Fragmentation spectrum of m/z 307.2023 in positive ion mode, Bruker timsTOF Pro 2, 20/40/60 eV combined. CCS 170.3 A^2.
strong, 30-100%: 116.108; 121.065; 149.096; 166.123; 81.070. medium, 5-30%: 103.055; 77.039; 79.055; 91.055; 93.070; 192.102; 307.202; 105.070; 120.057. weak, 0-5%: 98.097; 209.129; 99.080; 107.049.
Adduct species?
[M+H]+
Possible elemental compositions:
C17H26N2O3 (+2.2 ppm), C15H31O4P (-3.2 ppm), C15H23FN6 (-5.9 ppm), C10H23FN8O2 (+7.3 ppm), C12H24F2N6O (-9.6 ppm); 14 CHNOPSFCl formulas within 10 ppm
Molecular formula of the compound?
C17H26N2O3
Can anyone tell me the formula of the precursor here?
C17H27N2O3+
Key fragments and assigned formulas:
166.123 C10H16NO+; 149.096 C10H13O+; 121.065 C8H9O+; 116.108 C6H14NO+; 103.055 C8H7+; 81.070 C6H9+; 79.055 C6H7+; 77.039 C6H5+
Diagnostic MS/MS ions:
91.055 = benzyl/tropylium, 77.039 = phenyl
Elucidated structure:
CCOc1ccccc1CCNC(=O)NC1(CO)CCCC1
